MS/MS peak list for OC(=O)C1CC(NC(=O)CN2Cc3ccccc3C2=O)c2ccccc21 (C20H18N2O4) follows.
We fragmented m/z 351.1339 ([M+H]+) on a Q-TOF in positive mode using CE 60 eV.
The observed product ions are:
peak;MZ;Abundance;label
1;77.0389;3;C6H5+
2;79.0541;9;C6H7+
3;89.0390;3;C7H5+
4;91.0545;29;C7H7+
5;103.0560;6;C8H7+
6;105.0705;26;C8H9+
7;115.0547;100;C9H7+
8;117.0701;13;C9H9+
9;119.0495;8;C8H7O+
10;133.0652;36;C9H9O+
11;146.0606;93;C9H8NO+
